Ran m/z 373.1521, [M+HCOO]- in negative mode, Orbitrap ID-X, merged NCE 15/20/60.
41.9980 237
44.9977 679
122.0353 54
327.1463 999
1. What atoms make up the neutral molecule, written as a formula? C17H20N4O3
2. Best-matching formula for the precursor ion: C18H21N4O5-
3. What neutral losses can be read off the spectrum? CH2O2 (formic acid from the adduct) to 327.1463
4. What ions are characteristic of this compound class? 41.9980 = cyanate
5. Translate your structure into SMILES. N(CCNC(=O)c1cnccn1)C(=O)c1ccc(OC(C)C)cc1
